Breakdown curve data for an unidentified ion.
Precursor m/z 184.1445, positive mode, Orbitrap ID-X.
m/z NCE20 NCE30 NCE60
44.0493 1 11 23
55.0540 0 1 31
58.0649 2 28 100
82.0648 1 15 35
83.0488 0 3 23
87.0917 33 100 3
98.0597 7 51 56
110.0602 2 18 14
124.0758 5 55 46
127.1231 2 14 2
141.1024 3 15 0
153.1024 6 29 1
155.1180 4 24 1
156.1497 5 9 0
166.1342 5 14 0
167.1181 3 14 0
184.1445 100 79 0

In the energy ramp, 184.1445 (C9H18N3O+) starts as the base peak and 58.0649 (C3H8N+) ends as it.
Question: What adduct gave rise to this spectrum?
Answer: [M+H]+
Question: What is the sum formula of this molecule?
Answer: C9H17N3O
Question: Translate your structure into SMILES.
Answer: CN1CCNC(=O)C12CCNCC2
